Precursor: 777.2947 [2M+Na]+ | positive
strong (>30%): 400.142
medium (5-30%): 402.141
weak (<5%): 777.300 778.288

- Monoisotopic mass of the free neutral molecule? 377.1522
- Which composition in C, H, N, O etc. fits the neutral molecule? C17H23N5O3S
- Formula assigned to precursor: C34H46N10NaO6S2+
- Exercise: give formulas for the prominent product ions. 400.142 C17H23N5NaO3S+
- MS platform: Bruker timsTOF Pro 2
- Collision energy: 20 eV
- CCS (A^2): 264.0
